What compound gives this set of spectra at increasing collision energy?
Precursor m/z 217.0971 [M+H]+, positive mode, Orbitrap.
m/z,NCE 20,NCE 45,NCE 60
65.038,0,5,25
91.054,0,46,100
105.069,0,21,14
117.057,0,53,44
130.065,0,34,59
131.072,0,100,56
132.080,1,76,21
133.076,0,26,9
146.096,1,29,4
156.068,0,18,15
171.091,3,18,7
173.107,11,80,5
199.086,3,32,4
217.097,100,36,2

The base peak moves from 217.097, C12H13N2O2+, at the lowest energy to 91.054, C7H7+, at the highest.
1. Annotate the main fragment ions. 199.086 C12H11N2O+, 173.107 C11H13N2+, 171.091 C11H11N2+, 156.068 C10H8N2+, 91.054 C7H7+
2. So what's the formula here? C12H12N2O2
3. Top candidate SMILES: Cc1ccc(-n2ncc(C(=O)O)c2C)cc1
